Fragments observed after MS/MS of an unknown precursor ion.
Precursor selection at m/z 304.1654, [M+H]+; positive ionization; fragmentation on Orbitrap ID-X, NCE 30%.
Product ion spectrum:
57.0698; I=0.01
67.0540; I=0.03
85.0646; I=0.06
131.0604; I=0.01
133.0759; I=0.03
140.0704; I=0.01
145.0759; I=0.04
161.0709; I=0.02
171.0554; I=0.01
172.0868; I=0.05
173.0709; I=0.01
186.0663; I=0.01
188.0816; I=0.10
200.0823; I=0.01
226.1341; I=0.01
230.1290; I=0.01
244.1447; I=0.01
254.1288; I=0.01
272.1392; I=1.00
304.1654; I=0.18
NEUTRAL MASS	303.1583
NEUTRAL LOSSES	CH4O (methanol) to 272.1392
FORMULA	C16H21N3O3
RDBE	8
SMILES	COCc1nc2ccccc2n1CC(=O)NCC1CCCO1
